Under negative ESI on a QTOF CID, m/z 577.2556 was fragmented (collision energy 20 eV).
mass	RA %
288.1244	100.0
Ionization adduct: [2M-H]-. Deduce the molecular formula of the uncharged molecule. C16H19NO4.
